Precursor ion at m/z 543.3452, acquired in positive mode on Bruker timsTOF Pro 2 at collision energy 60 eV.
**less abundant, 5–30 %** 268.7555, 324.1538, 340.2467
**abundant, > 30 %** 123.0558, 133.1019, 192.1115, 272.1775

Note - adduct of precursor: [2M+H]+. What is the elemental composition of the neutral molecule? C16H21N3O. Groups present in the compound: amide; benzene ring; pyrazole. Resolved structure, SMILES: CCc1ccc(CCNC(=O)c2cc(C)n(C)n2)cc1.
